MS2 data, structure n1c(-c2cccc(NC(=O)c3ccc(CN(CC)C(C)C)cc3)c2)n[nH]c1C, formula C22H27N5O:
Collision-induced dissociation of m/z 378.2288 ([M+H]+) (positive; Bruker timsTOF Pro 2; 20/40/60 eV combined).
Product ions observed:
{378.2291, 100} C22H28N5O+
{291.1240, 83} C17H15N4O+
{263.1279, 50} C16H15N4+
{262.1216, 26} C18H16NO+
{261.1134, 5} C16H13N4+
{250.0972, 4}
{248.1068, 4} C17H14NO+
{237.1031, 7}
{236.1181, 5}
{208.1123, 7}
{205.0760, 3}
{180.0813, 4} C13H10N+
{118.0420, 30}
{90.0467, 25} C7H6+
{89.0392, 8} C7H5+
{86.0968, 4} C5H12N+
